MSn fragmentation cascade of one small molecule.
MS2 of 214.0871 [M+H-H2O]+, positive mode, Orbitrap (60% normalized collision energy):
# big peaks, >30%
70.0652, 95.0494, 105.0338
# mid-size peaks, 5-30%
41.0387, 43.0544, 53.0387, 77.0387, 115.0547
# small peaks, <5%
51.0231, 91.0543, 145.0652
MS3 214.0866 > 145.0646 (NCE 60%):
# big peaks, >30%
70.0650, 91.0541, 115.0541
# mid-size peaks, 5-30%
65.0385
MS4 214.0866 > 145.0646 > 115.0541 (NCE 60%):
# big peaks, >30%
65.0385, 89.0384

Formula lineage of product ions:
C13H12NO2+ -(C3H3NO)-> C10H9O+ -(CH2O)-> C9H7+
Q: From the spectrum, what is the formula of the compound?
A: C13H13NO3
Q: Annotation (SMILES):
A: O=C(c1ccccc1)N1CC2CC1(C(=O)O)C2
